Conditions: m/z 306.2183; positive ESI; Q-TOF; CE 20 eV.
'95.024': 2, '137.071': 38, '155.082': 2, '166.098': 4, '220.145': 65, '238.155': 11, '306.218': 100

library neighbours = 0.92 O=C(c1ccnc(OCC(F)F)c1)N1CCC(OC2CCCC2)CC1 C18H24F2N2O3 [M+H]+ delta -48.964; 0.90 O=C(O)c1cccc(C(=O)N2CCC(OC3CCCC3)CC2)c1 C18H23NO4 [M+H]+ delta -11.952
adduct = [M+H]+
neutral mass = 305.2103
formula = C17H27N3O2
groups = amide, piperidine, imidazole
smiles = CC(C)n1cnc(C(=O)N2CCC(OC3CCCC3)CC2)c1
name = 4-(cyclopentyloxy)-1-[1-(propan-2-yl)-1H-imidazole-4-carbonyl]piperidine
